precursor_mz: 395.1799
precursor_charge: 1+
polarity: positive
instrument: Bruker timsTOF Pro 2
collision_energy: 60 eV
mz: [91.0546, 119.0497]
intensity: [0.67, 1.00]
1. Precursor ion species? [M+H]+
2. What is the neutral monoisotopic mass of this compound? 394.1715
3. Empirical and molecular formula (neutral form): C23H26N2O2S
4. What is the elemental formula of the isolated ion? C23H27N2O2S+
5. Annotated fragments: 119.0497 C8H7O+; 91.0546 C7H7+
6. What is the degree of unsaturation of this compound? 12
7. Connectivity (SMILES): C=CCSc1ccccc1NC(=O)C1CCCN(C(=O)c2ccc(C)cc2)C1
